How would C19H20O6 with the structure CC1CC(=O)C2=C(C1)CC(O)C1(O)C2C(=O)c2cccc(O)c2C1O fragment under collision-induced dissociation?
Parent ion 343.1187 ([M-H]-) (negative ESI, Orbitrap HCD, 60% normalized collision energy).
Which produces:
mz=41.0031, i=3; mz=93.0345, i=83; mz=121.0295, i=100; mz=132.0217, i=4; mz=133.0296, i=12; mz=145.0296, i=7; mz=174.0322, i=8; mz=175.0763, i=22; mz=202.0269, i=3; mz=238.0630, i=3; mz=239.0707, i=7; mz=263.0705, i=4; mz=263.1066, i=3; mz=265.0497, i=5; mz=266.0575, i=4; mz=281.0808, i=7
